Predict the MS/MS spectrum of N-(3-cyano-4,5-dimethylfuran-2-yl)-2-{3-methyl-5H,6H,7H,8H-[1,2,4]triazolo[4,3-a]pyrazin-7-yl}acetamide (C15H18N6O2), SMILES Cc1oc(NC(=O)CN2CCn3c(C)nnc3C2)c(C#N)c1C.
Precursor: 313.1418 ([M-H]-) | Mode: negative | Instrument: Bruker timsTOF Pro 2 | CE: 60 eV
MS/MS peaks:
strong (>30%): 95.0493 96.0567 107.0375 108.0454 117.0454 118.0295 119.0248 120.0325 133.0403 134.0486 161.0354
medium (5-30%): 119.0362
